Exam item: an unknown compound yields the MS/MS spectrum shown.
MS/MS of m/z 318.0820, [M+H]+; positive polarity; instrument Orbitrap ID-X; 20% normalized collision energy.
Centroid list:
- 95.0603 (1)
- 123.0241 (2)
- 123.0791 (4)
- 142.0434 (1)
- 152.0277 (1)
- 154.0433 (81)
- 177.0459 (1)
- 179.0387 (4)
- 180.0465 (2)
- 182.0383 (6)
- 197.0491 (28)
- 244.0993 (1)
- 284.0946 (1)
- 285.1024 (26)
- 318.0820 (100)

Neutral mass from [M+H]+: 318.0820 - 1.0073 = 317.0747 Da.
Formula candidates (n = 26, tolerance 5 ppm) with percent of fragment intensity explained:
C14H12FN5OS +0.2 ppm, 100%
C10H17F2NO6S +0.8 ppm, 95%
C11H13F2N5O2S -3.4 ppm, 100%
The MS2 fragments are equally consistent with C14H12FN5OS and with C11H13F2N5O2S; C14H12FN5OS is the formula (+0.2 ppm, RDBE 11).
Subformula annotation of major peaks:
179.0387 C7H7N4S+, loss of C7H6FNO
154.0433 C6H8N3S+, loss of C8H5FN2O
Assigned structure o1c(CSc2nc(C)cc(N)n2)nnc1-c1ccc(F)cc1; molecular formula C14H12FN5OS.
